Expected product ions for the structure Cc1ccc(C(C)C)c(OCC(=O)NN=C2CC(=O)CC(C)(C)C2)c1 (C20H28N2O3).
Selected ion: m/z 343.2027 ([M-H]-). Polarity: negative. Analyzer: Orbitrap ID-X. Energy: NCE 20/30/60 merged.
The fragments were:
107.0496   4% C7H7O-; 123.0808   7% C8H11O-; 137.0964   32% C9H13O-; 149.0963   100% C10H13O-; 165.0914   4%; 343.2026   26%
